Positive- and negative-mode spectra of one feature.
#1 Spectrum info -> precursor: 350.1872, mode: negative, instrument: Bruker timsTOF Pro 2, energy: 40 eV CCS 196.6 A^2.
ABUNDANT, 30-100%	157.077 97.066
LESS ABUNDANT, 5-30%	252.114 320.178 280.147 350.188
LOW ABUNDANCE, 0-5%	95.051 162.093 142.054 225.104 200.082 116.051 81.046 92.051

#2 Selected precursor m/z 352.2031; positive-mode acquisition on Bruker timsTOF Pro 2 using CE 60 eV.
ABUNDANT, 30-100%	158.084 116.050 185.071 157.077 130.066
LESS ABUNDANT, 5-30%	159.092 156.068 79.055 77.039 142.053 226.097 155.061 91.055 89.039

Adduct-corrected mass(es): 351.1945 from 350.1872 as [M-H]-; 351.1958 from 352.2031 as [M+H]+.
{"formula": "C21H25N3O2", "fragments": "from the [M-H]- precursor, 320.178 C20H22N3O-; 280.147 C17H18N3O-; 252.114 C15H14N3O-; 157.077 C10H9N2-; 97.066 C6H9O-", "smiles": "Cc1ccn(-c2ccc(C(=O)NC3C4CCOC4C34CCCC4)cc2)n1"}
